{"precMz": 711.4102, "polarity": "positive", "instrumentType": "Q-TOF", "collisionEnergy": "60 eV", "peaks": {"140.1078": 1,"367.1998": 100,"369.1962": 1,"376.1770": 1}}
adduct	[2M+Na]+
formula	C20H28N2O3
smiles	C1CC(C(=O)N2CCOC(CNC(C)=O)C2)CCC1c1ccccc1
name	N-{[4-(4-phenylcyclohexanecarbonyl)morpholin-2-yl]methyl}acetamide
